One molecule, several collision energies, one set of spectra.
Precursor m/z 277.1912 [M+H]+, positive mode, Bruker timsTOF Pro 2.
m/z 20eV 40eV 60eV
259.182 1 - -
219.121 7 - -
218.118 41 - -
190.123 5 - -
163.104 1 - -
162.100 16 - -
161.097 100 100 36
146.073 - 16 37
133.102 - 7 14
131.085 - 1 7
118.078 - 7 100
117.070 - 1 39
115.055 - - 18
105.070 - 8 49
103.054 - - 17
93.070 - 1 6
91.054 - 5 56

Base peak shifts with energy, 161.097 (C11H13O+) first, then 118.078 (C9H10+) at the top of the ramp.
Q: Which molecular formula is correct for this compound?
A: C16H24N2O2
Q: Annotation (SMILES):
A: CCCNC(=O)CNC(=O)c1ccc(C(C)(C)C)cc1
